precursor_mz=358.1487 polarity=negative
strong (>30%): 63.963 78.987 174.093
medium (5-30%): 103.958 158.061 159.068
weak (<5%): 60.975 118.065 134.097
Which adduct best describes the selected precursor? [M-H]-
State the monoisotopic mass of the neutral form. 359.1555
Empirical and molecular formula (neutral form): C20H25NO3S
Interpret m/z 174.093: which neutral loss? C9H12O2S
Known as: 2-[(2,5-dimethylphenyl)methanesulfonyl]-N-[3-(propan-2-yl)phenyl]acetamide
Predicted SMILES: Cc1ccc(C)c(CS(=O)(=O)CC(=O)Nc2cccc(C(C)C)c2)c1
Instrument: Bruker timsTOF Pro 2
CE: 60 eV
CCS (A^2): 183.1
